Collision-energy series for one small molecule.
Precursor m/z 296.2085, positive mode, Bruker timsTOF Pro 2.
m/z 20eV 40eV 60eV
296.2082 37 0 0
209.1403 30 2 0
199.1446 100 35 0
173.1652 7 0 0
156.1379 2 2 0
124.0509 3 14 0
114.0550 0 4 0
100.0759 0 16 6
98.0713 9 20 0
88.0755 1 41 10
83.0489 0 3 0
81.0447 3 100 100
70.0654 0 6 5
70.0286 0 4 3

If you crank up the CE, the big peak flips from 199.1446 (C10H19N2O2+) to 81.0447 (C4H5N2+).
Q: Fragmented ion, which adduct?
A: [M+H]+
Q: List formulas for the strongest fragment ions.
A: 209.1403 C10H17N4O+; 199.1446 C10H19N2O2+; 124.0509 C5H6N3O+; 100.0759 C5H10NO+; 98.0713 C4H8N3+; 88.0755 C4H10NO+; 81.0447 C4H5N2+
Q: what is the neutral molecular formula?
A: C14H25N5O2
Q: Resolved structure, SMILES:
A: CC(C)C(CNC(=O)NCc1cc[nH]n1)N1CCOCC1
